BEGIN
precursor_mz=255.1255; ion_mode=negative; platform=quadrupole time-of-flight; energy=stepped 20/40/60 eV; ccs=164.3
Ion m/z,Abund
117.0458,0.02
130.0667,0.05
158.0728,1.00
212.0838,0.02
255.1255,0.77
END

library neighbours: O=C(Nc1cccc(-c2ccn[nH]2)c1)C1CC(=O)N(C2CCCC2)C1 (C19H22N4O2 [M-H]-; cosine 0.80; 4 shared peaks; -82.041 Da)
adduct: [M-H]-
formula: C14H16N4O
precursor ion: C14H15N4O-
fragments: 158.0728 C9H8N3-, 130.0667 C9H8N-
smiles: O=C(Nc1cccc(-c2cc[nH]n2)c1)C1CCNC1
